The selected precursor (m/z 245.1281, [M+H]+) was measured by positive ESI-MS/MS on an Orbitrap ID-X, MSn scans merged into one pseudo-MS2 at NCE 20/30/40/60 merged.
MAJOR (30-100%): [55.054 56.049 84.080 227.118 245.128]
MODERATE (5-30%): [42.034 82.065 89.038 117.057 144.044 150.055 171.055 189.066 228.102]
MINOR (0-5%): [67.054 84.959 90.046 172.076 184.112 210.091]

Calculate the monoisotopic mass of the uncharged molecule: 244.1212. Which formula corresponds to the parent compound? C14H16N2O2. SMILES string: O=C(O)c1ccc2[nH]cc(C3CCNCC3)c2c1. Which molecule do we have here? 3-(piperidin-4-yl)-1H-indole-5-carboxylic acid.
